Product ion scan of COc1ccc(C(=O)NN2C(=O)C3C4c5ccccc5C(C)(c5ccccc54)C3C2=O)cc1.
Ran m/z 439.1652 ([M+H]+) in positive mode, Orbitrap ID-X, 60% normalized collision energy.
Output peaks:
92.0258:0.02 C6H4O+
95.0493:0.06 C6H7O+
105.0449:0.02 C6H5N2+
125.0600:0.06
135.0444:1.00 C8H7O2+
